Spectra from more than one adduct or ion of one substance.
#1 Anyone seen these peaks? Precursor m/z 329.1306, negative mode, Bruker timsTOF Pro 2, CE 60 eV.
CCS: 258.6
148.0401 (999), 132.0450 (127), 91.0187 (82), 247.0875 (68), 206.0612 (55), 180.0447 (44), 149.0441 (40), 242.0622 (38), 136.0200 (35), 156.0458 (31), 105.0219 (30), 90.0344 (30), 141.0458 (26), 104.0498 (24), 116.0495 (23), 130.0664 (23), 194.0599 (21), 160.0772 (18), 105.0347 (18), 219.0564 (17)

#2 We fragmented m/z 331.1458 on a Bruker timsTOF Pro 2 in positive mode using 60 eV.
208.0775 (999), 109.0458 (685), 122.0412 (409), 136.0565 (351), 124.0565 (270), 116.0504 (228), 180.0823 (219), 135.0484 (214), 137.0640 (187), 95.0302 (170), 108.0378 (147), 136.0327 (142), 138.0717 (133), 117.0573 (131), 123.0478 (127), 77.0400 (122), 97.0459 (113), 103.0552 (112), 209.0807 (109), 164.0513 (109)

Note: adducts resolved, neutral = 330.1379 from 329.1306 as [M-H]-; 330.1385 from 331.1458 as [M+H]+.
{"formula": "C18H19FN2O3", "fragments": "from the [M-H]- precursor, 247.0875 C16H11N2O-; 206.0612 C14H8NO-; 148.0401 C8H6NO2-; 132.0450 C8H6NO-; 91.0187 C6H3O-", "smiles": "Cc1ccc(O)c(NC(=O)c2ccc(N3CCOCC3)c(F)c2)c1"}
